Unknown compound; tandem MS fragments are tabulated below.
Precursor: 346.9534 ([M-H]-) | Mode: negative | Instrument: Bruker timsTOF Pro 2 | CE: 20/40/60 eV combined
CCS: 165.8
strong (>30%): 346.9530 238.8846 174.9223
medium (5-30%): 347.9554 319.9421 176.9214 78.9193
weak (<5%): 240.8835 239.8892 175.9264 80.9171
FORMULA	C11H13BrN2O2S2
GROUPS	nitrile; sulfonamide; thiophene; aryl bromide
SMILES	Cc1cc(S(=O)(=O)NC2(C#N)CC2(C)C)sc1Br
